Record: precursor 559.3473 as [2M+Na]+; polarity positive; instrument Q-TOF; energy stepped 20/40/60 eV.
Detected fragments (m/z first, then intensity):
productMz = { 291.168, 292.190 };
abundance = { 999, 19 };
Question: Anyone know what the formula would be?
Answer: C14H24N2O3
